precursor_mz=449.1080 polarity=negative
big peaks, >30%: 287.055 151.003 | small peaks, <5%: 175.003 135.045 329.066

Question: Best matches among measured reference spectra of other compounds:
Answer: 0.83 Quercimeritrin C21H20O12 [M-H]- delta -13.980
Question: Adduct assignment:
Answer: [M-H]-
Question: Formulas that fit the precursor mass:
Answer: C21H22O11 (-2.1 ppm), C15H28Cl2N2O9 (-4.2 ppm), C13H28FN4O6PS2 (-4.3 ppm), C18H28ClF4O2PS (-4.3 ppm); 165 CHNOPSFCl formulas within 5 ppm
Question: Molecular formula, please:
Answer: C21H22O11
Question: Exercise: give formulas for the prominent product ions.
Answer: 287.055 C15H11O6-; 175.003 C9H3O4-; 151.003 C7H3O4-; 135.045 C8H7O2-
Question: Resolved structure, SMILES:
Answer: O=C1CC(c2ccc(O)c(O)c2)Oc2cc(OC3OC(CO)C(O)C(O)C3O)cc(O)c21
Question: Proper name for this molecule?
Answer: Eriodictyol-7-O-glucoside
Question: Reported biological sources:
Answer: Viscum coloratum, Viscum articulatum and 4 more
Question: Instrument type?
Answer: Orbitrap ID-X
Question: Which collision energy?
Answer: 30% (normalized)
